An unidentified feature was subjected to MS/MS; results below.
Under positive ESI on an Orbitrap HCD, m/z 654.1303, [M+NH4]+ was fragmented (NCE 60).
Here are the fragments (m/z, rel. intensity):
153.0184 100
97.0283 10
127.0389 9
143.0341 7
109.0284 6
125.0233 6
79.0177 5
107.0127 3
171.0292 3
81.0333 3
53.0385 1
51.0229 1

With [M+NH4]+ as the ion type, we get M = 654.1303 - 18.0338 = 636.0965.
Neutral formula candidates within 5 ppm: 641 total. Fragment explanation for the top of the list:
C27H15F3N8O8 0.0 ppm, 100%
C33H16N8O5S +0.1 ppm, 100%
C30H27Cl2FO10 -0.1 ppm, 100%
C22H21N8O13P -0.1 ppm, 100%
C27H24O18 +0.3 ppm, 100%
Coverage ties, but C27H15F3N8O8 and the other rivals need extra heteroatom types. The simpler C27H24O18 is right (+0.3 ppm; RDBE 16).
Product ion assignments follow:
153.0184 C7H5O4+, loss of C20H23NO14
143.0341 C6H7O4+, loss of C21H21NO14
127.0389 C6H7O3+, loss of C21H21NO15
125.0233 C6H5O3+, loss of C21H23NO15
109.0284 C6H5O2+, loss of C21H23NO16
97.0283 C5H5O2+, loss of C22H23NO16
79.0177 C5H3O+, loss of C22H25NO17
Biosynthetic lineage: Shikimates and Phenylpropanoids / Phenolic acids (C6-C1)
Everything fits 1,3,6-Tris-o-(3,4,5-trihydroxybenzoyl)hexopyranose, C27H24O18, SMILES O=C(OCC1OC(OC(=O)c2cc(O)c(O)c(O)c2)C(O)C(OC(=O)c2cc(O)c(O)c(O)c2)C1O)c1cc(O)c(O)c(O)c1.
Heads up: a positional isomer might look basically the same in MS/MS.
